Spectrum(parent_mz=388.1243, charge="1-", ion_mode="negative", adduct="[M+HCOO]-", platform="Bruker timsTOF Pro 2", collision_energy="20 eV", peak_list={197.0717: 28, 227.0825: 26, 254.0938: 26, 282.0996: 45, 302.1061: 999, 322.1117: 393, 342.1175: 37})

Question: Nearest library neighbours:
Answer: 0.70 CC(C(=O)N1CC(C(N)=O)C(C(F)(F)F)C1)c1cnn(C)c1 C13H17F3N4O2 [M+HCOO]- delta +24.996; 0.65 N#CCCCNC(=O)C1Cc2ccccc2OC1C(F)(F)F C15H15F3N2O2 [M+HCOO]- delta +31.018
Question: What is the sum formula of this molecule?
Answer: C14H16F3N5O2
Question: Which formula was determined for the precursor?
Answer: C15H17F3N5O4-
Question: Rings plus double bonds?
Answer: 8
Question: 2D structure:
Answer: Oc1cccc(C2CN(Cc3nnnn3CC(F)(F)F)CCO2)c1
Question: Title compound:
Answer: 3-(4-{[1-(2,2,2-trifluoroethyl)-1H-1,2,3,4-tetrazol-5-yl]methyl}morpholin-2-yl)phenol
